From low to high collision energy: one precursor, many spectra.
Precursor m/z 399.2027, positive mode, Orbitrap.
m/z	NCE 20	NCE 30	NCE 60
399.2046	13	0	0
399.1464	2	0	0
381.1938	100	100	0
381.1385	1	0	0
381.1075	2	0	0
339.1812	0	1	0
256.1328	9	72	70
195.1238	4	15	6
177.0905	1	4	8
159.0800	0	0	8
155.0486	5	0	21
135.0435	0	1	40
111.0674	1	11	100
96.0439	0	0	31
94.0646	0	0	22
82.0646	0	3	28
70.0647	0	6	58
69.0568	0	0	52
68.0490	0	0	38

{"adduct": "[M+H]+", "formula": "C21H26N4O4", "smiles": "CC(=O)Nc1cnn(C2CCN(C(=O)COc3cccc4c3OC(C)(C)C4)C2)c1"}
